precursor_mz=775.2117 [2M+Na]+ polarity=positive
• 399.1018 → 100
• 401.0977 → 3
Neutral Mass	376.1125
Formula	C18H21ClN4OS
Fragments	399.1018 C18H21ClN4NaOS+
Rdbe	10
Instrument	Bruker timsTOF Pro 2
Collision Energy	20 eV
Ccs	275.8
